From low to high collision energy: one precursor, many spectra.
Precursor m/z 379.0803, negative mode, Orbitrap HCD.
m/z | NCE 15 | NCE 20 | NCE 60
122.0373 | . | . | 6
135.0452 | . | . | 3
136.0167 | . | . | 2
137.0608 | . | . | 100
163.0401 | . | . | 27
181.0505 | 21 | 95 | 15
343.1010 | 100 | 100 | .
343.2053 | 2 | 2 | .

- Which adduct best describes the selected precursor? [M+Cl]-
- What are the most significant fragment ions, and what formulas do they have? 181.0505 C9H9O4-; 163.0401 C9H7O3-; 137.0608 C8H9O2-
- From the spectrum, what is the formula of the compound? C15H20O9
- Resolved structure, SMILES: O=C(O)CCc1cccc(O)c1OC1OC(CO)C(O)C(O)C1O
